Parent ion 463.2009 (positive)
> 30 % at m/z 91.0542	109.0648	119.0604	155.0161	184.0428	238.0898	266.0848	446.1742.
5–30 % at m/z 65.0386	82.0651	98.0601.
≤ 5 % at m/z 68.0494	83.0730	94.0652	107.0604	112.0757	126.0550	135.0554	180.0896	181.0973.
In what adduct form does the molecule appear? [M+NH4]+
Which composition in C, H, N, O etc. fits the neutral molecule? C22H27N3O5S
Top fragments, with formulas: 446.1742 C22H28N3O5S+; 266.0848 C13H16NO3S+; 238.0898 C12H16NO2S+; 184.0428 C8H10NO2S+; 155.0161 C7H7O2S+; 119.0604 C7H7N2+; 91.0542 C7H7+; 82.0651 C5H8N+
SMILES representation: CCOC(=O)Nc1ccc(NC(=O)C2CCN(S(=O)(=O)c3ccc(C)cc3)CC2)cc1
MS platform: Orbitrap ID-X, MSn scans merged into one pseudo-MS2
Which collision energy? merged NCE 15/20/40/60
